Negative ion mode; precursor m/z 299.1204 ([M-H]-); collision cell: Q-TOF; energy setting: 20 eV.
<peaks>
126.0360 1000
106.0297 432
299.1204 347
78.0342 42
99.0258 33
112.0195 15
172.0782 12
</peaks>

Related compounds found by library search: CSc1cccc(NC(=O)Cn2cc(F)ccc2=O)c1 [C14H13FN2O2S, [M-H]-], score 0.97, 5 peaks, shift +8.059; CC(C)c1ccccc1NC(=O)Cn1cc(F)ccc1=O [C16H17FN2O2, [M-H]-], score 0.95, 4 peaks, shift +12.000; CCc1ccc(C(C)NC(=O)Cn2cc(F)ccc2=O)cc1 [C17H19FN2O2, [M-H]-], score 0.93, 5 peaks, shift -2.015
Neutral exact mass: 300.1274
Formula: C17H17FN2O2
Which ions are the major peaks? 126.0360 C6H5FNO-; 106.0297 C6H4NO-; 78.0342 C5H4N-
What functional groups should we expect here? amide; benzene ring; pyridine; aryl fluoride
Molecular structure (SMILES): c1ccccc1C(NC(=O)Cn1cc(F)ccc1=O)C1CC1
Title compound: N-[cyclopropyl(phenyl)methyl]-2-(5-fluoro-2-oxo-1,2-dihydropyridin-1-yl)acetamide
